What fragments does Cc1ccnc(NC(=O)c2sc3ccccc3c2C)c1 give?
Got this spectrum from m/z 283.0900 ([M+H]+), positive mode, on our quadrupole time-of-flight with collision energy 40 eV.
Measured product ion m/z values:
92.050:91[C6H6N+] 135.056:25[C7H7N2O+] 147.027:369[C9H7S+] 175.022:999[C10H7OS+]
Collision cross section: 165.8
